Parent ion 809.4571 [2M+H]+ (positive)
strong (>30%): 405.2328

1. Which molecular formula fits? C21H32N4O2S
2. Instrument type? Bruker timsTOF Pro 2
3. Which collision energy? 20 eV
4. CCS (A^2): 289.4
